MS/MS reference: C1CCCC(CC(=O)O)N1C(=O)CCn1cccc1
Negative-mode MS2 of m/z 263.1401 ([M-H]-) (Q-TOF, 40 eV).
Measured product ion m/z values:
# > 30 %
142.0876
# 5–30 %
66.0336 137.0726 152.1103
Ion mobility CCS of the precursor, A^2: 183.7
